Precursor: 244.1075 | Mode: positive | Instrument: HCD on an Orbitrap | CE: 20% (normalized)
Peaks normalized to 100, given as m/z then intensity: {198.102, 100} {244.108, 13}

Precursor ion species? [M+H]+
Give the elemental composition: C13H13N3O2
Key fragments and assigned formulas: 198.102 C12H12N3+
Structure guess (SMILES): O=C(O)C(Cc1ccccc1)Nc1ncccn1
